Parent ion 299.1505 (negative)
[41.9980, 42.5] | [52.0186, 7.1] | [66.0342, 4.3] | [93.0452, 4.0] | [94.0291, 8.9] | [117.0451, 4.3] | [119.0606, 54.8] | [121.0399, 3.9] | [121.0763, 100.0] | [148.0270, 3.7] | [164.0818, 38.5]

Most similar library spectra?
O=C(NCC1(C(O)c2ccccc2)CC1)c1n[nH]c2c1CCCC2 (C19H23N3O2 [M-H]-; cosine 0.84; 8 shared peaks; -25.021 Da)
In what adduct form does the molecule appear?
[M-H]-
Possible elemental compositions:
C8H24N6O4S (-0.7 ppm), C13H24ClF3N2 (-0.8 ppm), C9H17FN10O (+2.3 ppm), C16H20N4O2 (-2.8 ppm), C8H22ClFN8O (-3.8 ppm); 13 CHNOPSFCl formulas within 5 ppm
Composition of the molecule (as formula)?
C16H20N4O2
Deduce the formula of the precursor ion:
C16H19N4O2-
Common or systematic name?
N-[(2-ETHOXYPYRIDIN-3-YL)METHYL]-4,5,6,7-TETRAHYDRO-1H-INDAZOLE-3-CARBOXAMIDE
Assigned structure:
CCOc1ncccc1CNC(=O)c1n[nH]c2c1CCCC2
Which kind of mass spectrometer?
Orbitrap ID-X
Collision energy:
NCE 60%
